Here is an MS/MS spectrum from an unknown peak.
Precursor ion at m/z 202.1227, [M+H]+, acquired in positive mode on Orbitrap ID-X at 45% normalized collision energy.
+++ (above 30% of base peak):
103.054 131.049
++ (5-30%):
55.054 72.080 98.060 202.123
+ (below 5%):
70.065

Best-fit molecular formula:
C13H15NO
What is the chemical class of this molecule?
Phenylpropanoids and polyketides > Cinnamic acids and derivatives
Structure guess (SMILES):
O=C(C=Cc1ccccc1)N1CCCC1
Identify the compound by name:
1-Cinnamoylpyrrolidine
